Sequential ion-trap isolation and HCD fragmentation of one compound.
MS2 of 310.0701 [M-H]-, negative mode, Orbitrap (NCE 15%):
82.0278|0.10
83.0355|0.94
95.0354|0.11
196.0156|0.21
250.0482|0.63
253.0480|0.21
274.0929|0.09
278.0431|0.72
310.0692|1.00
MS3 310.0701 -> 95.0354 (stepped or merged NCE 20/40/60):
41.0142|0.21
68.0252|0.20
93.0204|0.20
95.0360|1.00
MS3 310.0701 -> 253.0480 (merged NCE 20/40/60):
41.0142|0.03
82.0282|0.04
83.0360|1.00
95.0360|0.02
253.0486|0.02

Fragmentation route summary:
C12H13ClN5O3- -(C9H10ClNO3)-> C3H3N4-
C12H13ClN5O3- -(C2H3NO)-> C10H10ClN4O2-
FORMULA: C12H14ClN5O3
SMILES: Clc1cc(CNc2ncn[nH]2)cc(OC)c1OCC(N)=O
